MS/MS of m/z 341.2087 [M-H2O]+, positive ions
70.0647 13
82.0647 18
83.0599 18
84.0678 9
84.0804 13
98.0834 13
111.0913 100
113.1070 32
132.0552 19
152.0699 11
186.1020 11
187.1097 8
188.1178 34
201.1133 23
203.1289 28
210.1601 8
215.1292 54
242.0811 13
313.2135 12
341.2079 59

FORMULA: C20H29N3O3
PRECURSOR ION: C20H27N3O2+
FRAGMENTS: 215.1292 C14H17NO+, 201.1133 C13H15NO+, 188.1178 C11H14N3+
SMILES: CC(Cc1cccc2c1cnn2C1CCCCO1)NC(=O)OC(C)(C)C
INSTRUMENT: Orbitrap ID-X
COLLISION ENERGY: stepped or merged NCE 20/30/60
